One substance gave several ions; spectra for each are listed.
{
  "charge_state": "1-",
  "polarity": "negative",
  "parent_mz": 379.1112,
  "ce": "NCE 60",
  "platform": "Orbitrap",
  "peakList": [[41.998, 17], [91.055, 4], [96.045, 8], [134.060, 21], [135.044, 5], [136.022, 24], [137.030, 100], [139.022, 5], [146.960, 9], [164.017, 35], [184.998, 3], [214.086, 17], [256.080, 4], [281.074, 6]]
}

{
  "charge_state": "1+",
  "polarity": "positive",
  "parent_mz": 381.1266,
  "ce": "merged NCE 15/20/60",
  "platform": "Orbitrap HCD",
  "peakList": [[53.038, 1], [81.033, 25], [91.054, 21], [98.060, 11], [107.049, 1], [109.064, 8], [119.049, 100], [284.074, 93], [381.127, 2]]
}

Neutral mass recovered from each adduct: 380.1185 from 379.1112 as [M-H]-; 380.1193 from 381.1266 as [M+H]+.
{"formula": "C21H20N2O3S", "fragments": "from the [M-H]- precursor, 164.017 C8H6NOS-; 137.030 C7H7NS-; 136.022 C7H6NS-; 134.060 C8H8NO-; 41.998 CNO-", "name": "N-(2-furylmethyl)-2-[(2-methylbenzoyl)amino]-5,6-dihydro-4H-cyclopenta[b]thiophene-3-carboxamide", "smiles": "c1ccc(C)c(C(=O)Nc2sc3c(c2C(=O)NCc2ccco2)CCC3)c1"}
